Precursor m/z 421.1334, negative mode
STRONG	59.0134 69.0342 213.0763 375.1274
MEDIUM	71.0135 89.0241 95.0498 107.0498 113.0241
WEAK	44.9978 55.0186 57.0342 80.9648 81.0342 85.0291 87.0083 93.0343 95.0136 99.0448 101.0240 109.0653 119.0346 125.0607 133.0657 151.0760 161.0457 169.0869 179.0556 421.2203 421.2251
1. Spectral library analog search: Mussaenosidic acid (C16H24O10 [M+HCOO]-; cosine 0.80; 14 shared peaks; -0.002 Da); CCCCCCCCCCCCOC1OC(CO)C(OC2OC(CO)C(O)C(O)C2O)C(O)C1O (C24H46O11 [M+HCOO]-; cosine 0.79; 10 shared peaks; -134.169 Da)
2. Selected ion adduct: [M+HCOO]-
3. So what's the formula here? C16H24O10
4. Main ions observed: 375.1274 C16H23O10-, 69.0342 C4H5O-, 59.0134 C2H3O2-
5. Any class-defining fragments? 113.0241 = hexuronic-acid or hexose ring fragment; 59.0134 = acetate or sugar cross-ring ion
6. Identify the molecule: Loganic acid
7. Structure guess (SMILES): CC1C(O)CC2C(C(=O)O)=COC(OC3OC(CO)C(O)C(O)C3O)C21
8. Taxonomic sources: Strychnos lucida, Strychnos nux-vomica, Strychnos axillaris, Cistanche tubulosa, among others
9. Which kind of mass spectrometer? Orbitrap ID-X
10. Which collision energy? merged NCE 15/20/60
